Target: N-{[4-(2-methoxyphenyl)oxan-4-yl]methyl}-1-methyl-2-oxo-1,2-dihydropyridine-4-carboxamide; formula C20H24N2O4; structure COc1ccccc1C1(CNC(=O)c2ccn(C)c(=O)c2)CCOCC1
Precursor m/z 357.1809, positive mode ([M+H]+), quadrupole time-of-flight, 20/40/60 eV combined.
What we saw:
mz = 80.0496 91.0543 97.0649 108.0450 109.0524 121.0653 136.0397 144.0574 153.0664 159.0806 172.0887 187.1121 219.1133 249.1241 357.1812
INTENSITY = 0.16 0.29 0.21 0.14 0.21 0.29 0.34 0.11 0.66 0.13 0.11 0.14 0.15 0.31 1.00
label = [C5H6N+] [C7H7+] [C6H9O+] [C6H6NO+] [C6H7NO+] [C8H9O+] [C7H6NO2+] [C10H8O+] [C7H9N2O2+] [C11H11O+] [C12H12O+] [C13H15O+] [C12H15N2O2+] [C13H17N2O3+] [C20H25N2O4+]
